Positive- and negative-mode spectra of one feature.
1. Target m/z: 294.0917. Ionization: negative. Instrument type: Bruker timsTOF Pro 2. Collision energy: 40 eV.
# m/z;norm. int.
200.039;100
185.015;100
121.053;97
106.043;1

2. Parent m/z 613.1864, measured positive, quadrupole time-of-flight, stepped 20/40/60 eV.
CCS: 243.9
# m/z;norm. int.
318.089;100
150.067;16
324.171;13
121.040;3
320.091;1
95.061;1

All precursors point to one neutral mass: 295.0990 from 294.0917 as [M-H]-, 295.0986 from 613.1864 as [2M+Na]+.
Top-ranked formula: C13H17N3O3S. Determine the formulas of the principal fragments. from the [2M+Na]+ precursor, 318.089 C13H17N3NaO3S+. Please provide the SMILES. COc1ccc(S(=O)(=O)NC(C)c2cc[nH]n2)c(C)c1.
